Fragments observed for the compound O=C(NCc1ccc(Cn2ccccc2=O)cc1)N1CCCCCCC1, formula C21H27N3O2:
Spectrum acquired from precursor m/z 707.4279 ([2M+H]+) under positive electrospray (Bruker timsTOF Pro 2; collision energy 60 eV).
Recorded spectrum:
- strong (over 30%): 259.1809
- medium (5 to 30%): 140.1076 114.1282
- weak (up to 5%): 198.0926
CCS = 253.5
